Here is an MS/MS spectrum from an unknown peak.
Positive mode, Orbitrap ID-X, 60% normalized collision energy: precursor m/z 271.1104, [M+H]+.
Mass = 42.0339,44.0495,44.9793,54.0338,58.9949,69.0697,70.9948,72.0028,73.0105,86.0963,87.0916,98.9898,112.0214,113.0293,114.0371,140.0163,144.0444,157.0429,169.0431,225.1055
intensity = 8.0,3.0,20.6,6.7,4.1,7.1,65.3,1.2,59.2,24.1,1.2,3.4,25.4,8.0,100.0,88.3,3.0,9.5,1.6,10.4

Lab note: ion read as [M+H]+, so M = 271.1104 - 1.0073 = 270.1031 Da.
14 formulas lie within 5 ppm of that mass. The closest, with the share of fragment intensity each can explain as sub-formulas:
C7H19ClN6OS +0.6 ppm, 69%
C10H20F2N2S2 -1.8 ppm, 69%
C12H18N2O3S -2.6 ppm, 99%
C12H21ClF2S +4.0 ppm, 35%
In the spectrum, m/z 140.0163 is attributed to C6H6NOS+ from C12H18N2O3S, which C10H20F2N2S2 cannot reproduce.
Looks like C12H18N2O3S is the answer: fragments fit, -2.6 ppm, RDBE 5.
Main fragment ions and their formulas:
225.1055 C11H17N2OS+, loss of formic acid (or H2O + CO) (CH2O2)
157.0429 C6H9N2OS+, loss of C6H10O2
140.0163 C6H6NOS+, loss of C6H13NO2
114.0371 C5H8NS+, loss of C7H11NO3
113.0293 C5H7NS+, loss of C7H12NO3
112.0214 C5H6NS+, loss of C7H13NO3
86.0963 C5H12N+, loss of C7H7NO3S; leucine/isoleucine immonium
69.0697 C5H9+, loss of C7H10N2O3S
54.0338 C3H4N+, loss of C9H15NO3S
Each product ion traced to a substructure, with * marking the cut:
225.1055 *C(NC(=O)c1sc(C)nc1C)C(C)CC
157.0429 *NC(=O)c1sc(C)nc1C
140.0163 *C(=O)c1sc(C)nc1C
114.0371 *c1sc(C)nc1C
Solution: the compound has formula C12H18N2O3S and SMILES CCC(C)C(NC(=O)c1sc(C)nc1C)C(=O)O.
